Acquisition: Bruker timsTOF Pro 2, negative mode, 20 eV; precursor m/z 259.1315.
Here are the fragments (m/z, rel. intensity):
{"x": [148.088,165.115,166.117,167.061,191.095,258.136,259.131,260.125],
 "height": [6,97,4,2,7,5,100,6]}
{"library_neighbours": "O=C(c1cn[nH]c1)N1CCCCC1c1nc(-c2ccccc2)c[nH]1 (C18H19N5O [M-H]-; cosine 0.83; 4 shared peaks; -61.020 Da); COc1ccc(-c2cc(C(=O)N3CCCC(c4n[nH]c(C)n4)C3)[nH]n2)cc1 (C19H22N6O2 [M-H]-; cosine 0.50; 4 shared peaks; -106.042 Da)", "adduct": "[M-H]-", "candidate_formulas": "C12H16N6O (+0.8 ppm), C17H18F2 (+4.3 ppm), C14H25ClS (+8.6 ppm); 14 CHNOPSFCl formulas within 10 ppm", "formula": "C12H16N6O", "name": "2-(5-methyl-1H-1,2,4-triazol-3-yl)-1-(1H-pyrazole-4-carbonyl)piperidine", "smiles": "Cc1nc(C2CCCCN2C(=O)c2cn[nH]c2)n[nH]1"}
